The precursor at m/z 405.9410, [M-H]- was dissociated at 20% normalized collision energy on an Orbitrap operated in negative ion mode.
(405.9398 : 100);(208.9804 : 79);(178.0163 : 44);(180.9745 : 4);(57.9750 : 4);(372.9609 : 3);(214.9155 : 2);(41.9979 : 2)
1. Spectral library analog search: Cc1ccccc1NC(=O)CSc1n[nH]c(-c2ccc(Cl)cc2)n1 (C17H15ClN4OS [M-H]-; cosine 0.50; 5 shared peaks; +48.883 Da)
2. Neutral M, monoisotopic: 406.9495
3. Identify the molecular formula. C16H11BrClN3OS
4. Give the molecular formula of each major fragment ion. 178.0163 C8H5ClN3-
5. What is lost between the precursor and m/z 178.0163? C8H5BrOS
6. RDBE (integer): 12
7. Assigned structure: O=C(CSc1n[nH]c(-c2ccccc2Cl)n1)c1ccc(Br)cc1
